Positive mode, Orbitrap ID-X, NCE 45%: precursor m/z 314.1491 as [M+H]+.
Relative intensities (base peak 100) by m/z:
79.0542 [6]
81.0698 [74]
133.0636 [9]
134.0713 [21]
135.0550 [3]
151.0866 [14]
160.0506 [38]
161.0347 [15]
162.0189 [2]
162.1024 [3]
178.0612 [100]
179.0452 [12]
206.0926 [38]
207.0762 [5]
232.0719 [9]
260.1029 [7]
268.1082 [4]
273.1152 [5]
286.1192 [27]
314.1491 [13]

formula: C17H19N3O3
groups: ester, amide, pyridine, pyrazole
smiles: CCOC(=O)c1cnn2ccc(NC(=O)C3CC=CCC3)cc12
